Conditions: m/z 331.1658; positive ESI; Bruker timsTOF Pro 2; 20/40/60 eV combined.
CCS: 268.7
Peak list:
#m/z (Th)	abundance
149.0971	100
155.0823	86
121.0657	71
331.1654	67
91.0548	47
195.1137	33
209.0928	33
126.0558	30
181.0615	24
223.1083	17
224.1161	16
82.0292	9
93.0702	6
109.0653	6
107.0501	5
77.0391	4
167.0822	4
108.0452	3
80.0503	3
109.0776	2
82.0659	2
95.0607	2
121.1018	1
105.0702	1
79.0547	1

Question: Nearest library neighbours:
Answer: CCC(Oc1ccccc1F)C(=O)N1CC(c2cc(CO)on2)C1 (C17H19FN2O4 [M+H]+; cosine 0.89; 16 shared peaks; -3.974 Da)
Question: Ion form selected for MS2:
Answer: [M+H]+
Question: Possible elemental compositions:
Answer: C18H22N2O4 (+1.7 ppm), C14H26F3O3P (+4.1 ppm), C13H23ClN6O2 (+4.3 ppm), C14H18N8O2 (+9.8 ppm); 48 CHNOPSFCl formulas within 10 ppm
Question: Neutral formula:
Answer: C18H22N2O4
Question: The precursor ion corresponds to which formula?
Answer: C18H23N2O4+
Question: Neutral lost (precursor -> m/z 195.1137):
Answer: C8H8O2
Question: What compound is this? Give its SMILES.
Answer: C1C(c2cc(CO)on2)CN1C(=O)C(CC)Oc1cccc(C)c1
Question: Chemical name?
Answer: 1-{3-[5-(hydroxymethyl)-1,2-oxazol-3-yl]azetidin-1-yl}-2-(3-methylphenoxy)butan-1-one
